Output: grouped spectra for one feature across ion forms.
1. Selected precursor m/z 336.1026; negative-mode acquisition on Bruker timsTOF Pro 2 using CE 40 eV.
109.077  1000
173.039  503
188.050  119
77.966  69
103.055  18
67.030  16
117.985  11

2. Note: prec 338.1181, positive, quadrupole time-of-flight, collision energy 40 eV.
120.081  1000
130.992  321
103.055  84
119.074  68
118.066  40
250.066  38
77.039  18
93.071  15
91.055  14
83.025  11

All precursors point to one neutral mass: 337.1099 from 336.1026 as [M-H]-; 337.1108 from 338.1181 as [M+H]+.
What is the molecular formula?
C15H19N3O4S
Formula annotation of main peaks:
from the [M-H]- precursor, 188.050 C6H10N3O2S-; 109.077 C6H9N2-; 77.966 NO2S-
Structure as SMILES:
CC(C)n1cc(S(=O)(=O)NC(Cc2ccccc2)C(=O)O)cn1
